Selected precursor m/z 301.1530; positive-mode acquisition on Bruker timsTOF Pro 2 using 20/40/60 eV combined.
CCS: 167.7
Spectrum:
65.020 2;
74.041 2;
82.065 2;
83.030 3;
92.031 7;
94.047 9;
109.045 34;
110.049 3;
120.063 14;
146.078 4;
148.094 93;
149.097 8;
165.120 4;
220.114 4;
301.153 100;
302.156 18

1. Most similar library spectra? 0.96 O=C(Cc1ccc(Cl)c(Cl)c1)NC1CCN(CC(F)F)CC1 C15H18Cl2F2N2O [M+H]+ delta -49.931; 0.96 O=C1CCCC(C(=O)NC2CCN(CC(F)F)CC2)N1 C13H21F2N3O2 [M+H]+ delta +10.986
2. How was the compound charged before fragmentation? [M+H]+
3. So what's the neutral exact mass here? 300.1449
4. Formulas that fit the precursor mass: C17H23ClF2 (+0.3 ppm), C10H17FN8O2 (-0.4 ppm), C12H20F4N2O2 (-1.2 ppm), C15H19F3N2O (+2.6 ppm), C10H20N8OS (-7.8 ppm); 30 CHNOPSFCl formulas within 10 ppm
5. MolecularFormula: C15H19F3N2O
6. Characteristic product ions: 109.045 = fluorobenzyl
7. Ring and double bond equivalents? 6
8. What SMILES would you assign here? O=C(Cc1cccc(F)c1)NC1CCN(CC(F)F)CC1
